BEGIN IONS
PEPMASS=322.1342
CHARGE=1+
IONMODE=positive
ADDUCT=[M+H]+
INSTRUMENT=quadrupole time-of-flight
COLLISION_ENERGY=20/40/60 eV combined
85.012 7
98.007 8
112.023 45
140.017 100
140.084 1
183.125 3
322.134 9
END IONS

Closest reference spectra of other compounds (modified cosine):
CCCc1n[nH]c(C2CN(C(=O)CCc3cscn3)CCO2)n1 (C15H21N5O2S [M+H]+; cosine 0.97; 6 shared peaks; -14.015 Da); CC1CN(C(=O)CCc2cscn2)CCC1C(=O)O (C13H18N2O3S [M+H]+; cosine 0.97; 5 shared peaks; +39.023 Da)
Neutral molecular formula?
C14H19N5O2S
What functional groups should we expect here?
amide, morpholine, thiazole
Which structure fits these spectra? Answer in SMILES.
CCc1n[nH]c(C2CN(C(=O)CCc3cscn3)CCO2)n1
